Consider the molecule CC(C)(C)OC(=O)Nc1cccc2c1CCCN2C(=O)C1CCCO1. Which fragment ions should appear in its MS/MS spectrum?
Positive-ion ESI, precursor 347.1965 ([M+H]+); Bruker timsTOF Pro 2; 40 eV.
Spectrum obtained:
Tall | 193.097, 187.087, 71.050
Medium | 175.087, 231.077, 149.108, 165.066, 201.103, 201.139, 147.055, 229.134, 130.066, 227.118, 121.076
Short | 245.092, 245.129
Collision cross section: 186.9
